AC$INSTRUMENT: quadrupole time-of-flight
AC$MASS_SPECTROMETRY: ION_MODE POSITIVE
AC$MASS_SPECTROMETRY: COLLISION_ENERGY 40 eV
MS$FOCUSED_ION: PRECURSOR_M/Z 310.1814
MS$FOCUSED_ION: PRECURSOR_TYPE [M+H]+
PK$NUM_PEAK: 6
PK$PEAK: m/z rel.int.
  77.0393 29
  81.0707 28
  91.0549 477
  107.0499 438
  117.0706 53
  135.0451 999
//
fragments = 135.0451 C8H7O2+, 117.0706 C9H9+, 107.0499 C7H7O+, 91.0549 C7H7+
diagnostic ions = 91.0549 = benzyl/tropylium, 77.0393 = phenyl
formula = C20H23NO2
groups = carboxylic acid; secondary amine; benzene ring
name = 4-{[(3-benzylcyclopentyl)amino]methyl}benzoic acid
smiles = O=C(O)c1ccc(CNC2CCC(Cc3ccccc3)C2)cc1
